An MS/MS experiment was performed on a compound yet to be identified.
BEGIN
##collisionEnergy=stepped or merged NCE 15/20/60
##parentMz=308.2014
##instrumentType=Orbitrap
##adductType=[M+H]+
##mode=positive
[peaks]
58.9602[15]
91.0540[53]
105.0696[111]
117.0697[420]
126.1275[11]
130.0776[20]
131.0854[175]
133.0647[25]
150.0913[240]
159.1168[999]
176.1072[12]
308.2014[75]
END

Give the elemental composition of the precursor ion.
C21H26NO+
Fragment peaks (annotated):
159.1168 C12H15+; 150.0913 C9H12NO+; 117.0697 C9H9+
What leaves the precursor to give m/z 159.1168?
C9H11NO
Neutral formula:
C21H25NO
Count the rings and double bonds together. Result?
10
Propose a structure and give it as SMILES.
CC(NC(=O)CCc1ccccc1)c1ccc2c(c1)CCCC2
Structure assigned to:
3-phenyl-N-[1-(5,6,7,8-tetrahydronaphthalen-2-yl)ethyl]propanamide
